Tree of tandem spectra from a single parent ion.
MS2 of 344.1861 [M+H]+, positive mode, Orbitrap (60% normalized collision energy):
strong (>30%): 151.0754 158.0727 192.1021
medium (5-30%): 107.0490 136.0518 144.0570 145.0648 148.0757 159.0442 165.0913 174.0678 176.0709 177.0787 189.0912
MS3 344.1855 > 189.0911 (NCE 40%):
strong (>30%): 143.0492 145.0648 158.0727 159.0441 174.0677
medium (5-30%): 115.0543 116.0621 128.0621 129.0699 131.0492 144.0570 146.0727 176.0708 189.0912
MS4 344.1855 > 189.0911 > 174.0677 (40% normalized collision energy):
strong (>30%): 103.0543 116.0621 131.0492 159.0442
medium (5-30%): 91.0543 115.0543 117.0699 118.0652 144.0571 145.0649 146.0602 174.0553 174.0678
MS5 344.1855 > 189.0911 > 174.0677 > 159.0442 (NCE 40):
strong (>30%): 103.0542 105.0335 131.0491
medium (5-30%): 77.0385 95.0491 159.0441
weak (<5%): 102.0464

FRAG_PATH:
C20H26NO4+ -(C8H13NO2)-> C12H13O2+ -(CH3)-> C11H10O2+ -(CH3)-> C10H7O2+
formula: C20H25NO4
class: Organoheterocyclic compounds > Isoquinolines and derivatives > Benzylisoquinolines
name: Tetrahydropapaverine
smiles: COc1ccc(CC2NCCc3cc(OC)c(OC)cc32)cc1OC
